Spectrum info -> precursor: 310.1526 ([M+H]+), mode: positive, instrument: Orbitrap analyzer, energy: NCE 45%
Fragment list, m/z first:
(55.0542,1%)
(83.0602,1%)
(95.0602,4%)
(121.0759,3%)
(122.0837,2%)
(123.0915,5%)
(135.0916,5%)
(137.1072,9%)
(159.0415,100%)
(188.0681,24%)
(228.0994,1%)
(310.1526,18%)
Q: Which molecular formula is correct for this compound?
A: C16H18F3N3
Q: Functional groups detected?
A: tertiary amine, benzene ring, pyrazole, trifluoromethyl
Q: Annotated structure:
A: Cc1cnn(CC2CN(Cc3ccc(C(F)(F)F)cc3)C2)c1
